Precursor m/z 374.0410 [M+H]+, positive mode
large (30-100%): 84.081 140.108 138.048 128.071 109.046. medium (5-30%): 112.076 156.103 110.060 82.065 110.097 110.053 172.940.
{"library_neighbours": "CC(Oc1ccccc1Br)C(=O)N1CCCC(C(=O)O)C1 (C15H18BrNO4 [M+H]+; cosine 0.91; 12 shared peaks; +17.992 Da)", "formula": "C15H17BrFNO4", "fragments": "140.108 C8H14NO+; 138.048 C8H7FO+; 84.081 C5H10N+", "smiles": "CC(Oc1ccc(F)cc1Br)C(=O)N1CCCC(C(=O)O)C1", "instrument": "Bruker timsTOF Pro 2", "collision_energy": "60 eV", "ccs": "170.2"}
